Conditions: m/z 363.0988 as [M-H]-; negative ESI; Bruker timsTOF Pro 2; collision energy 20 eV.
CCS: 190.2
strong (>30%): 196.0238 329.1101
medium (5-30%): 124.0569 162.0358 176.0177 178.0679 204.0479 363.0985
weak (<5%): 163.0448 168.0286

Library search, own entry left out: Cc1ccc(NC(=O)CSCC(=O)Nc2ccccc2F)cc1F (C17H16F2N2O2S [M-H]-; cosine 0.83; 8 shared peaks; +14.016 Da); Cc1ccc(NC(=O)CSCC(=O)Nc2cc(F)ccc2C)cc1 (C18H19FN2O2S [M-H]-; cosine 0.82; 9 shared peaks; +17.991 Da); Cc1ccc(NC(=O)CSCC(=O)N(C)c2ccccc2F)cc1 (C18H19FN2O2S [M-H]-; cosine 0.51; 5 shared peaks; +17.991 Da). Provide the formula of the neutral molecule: C18H18F2N2O2S. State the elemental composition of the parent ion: C18H17F2N2O2S-. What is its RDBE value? 10. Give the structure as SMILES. Cc1ccc(NC(=O)CSCC(=O)Nc2ccc(C)c(F)c2)cc1F.
